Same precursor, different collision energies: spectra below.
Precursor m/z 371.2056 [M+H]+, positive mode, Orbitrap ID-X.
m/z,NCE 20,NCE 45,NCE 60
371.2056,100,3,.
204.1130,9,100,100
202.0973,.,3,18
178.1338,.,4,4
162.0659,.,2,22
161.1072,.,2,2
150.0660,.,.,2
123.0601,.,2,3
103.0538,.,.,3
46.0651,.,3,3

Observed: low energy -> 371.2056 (C18H26F3N4O+) base peak; high energy -> 204.1130 (C11H14N3O+) base peak.
Which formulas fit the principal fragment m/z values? 204.1130 C11H14N3O+; 202.0973 C11H12N3O+; 162.0659 C8H8N3O+. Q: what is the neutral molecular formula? C18H25F3N4O. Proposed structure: O=C(NCc1ccnc(N2CCCC2)c1)NC1CCC(C(F)(F)F)CC1.
